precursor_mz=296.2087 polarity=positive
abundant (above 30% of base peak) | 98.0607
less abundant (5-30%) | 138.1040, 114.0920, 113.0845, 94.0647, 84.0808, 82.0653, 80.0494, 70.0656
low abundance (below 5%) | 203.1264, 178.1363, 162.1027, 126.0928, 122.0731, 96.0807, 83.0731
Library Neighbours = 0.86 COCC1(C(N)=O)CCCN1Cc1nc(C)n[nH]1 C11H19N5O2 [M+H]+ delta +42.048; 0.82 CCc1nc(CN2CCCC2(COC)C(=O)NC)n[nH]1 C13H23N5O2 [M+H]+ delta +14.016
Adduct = [M+H]+
Formula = C14H25N5O2
Fragments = 114.0920 C6H12NO+; 98.0607 C5H8NO+; 70.0656 C4H8N+
Smiles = COCC1(C(N)=O)CCCN1Cc1n[nH]c(C(C)(C)C)n1
Instrument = Bruker timsTOF Pro 2
Collision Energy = 60 eV
Ccs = 169.6
